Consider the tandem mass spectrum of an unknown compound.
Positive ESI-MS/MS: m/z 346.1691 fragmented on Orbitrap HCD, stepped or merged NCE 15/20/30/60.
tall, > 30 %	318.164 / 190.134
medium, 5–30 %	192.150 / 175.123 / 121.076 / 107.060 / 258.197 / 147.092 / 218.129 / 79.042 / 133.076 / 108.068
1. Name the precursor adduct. [M+H]+
2. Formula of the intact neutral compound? C17H23N5OS
3. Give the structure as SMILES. CCCc1nnsc1C(=O)NCC1CCN(c2ccncc2)CC1
